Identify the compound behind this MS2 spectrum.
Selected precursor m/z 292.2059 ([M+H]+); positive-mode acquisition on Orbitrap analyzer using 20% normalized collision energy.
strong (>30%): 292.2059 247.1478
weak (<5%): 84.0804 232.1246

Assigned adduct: [M+H]+. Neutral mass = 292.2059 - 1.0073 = 291.1986 Da.
Entry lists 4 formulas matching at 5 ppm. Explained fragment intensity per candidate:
C21H25N -0.3 ppm, 100%
C11H23F2N7 +1.1 ppm, 100%
C13H29N3O2S +2.0 ppm, 100%
C18H26FNO -4.2 ppm, 11%
Fragment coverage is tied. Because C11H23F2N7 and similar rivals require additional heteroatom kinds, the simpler C21H25N is chosen (-0.3 ppm; RDBE 10).
Main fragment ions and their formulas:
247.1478 C19H19+, loss of dimethylamine or ethylamine (C2H7N)
232.1246 C18H16+, loss of C3H10N
84.0804 C5H10N+, loss of C16H16
These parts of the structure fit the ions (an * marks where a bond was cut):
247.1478 *CCC=C1c2ccccc2C(C)(C)c2ccccc21
232.1246 *CC=C1c2ccccc2C(C)(C)c2ccccc21
Identity: Melitracen, C21H25N, structure CN(C)CCC=C1c2ccccc2C(C)(C)c2ccccc21.
